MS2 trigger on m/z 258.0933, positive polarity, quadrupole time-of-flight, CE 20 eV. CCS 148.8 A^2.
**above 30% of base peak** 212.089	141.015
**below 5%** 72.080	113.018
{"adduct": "[M+H]+", "formula": "C12H13F2NO3", "name": "(2S)-2-[(2,6-difluorophenyl)formamido]-3-methylbutanoic acid", "smiles": "CC(C)C(NC(=O)c1c(F)cccc1F)C(=O)O"}
